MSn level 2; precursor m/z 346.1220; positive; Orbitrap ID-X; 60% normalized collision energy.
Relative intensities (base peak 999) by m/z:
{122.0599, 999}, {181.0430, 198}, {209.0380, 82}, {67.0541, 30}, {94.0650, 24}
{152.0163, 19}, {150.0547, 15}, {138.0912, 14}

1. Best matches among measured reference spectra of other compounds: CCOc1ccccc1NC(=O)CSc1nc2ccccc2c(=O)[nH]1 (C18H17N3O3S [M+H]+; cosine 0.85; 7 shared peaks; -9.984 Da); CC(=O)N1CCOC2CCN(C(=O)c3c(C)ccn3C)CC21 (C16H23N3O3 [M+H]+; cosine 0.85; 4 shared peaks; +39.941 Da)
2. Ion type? [M+H]+
3. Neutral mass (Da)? 345.1147
4. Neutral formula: C17H19N3O3S
5. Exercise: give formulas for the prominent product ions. 209.0380 C9H9N2O2S+; 181.0430 C8H9N2OS+; 122.0599 C7H8NO+; 67.0541 C5H7+
6. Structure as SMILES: CCOc1ccc(NC(=O)CSc2nc(=O)c3c([nH]2)CCC3)cc1
